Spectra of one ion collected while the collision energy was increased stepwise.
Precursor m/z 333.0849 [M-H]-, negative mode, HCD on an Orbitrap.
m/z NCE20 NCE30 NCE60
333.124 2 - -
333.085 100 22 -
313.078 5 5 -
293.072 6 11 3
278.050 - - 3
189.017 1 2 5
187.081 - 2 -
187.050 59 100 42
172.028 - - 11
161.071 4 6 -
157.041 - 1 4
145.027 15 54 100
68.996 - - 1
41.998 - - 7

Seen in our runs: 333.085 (C17H12F3N2O2-) tops the low-energy scan, 145.027 (C7H4F3-) tops the high-energy scan.
1. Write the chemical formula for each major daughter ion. 293.072 C17H10FN2O2-, 187.050 C10H7N2O2-, 172.028 C9H4N2O2-, 145.027 C7H4F3-
2. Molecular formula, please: C17H13F3N2O2
3. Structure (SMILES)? CN1C(=O)Cc2cc(NC(=O)c3ccccc3C(F)(F)F)ccc21
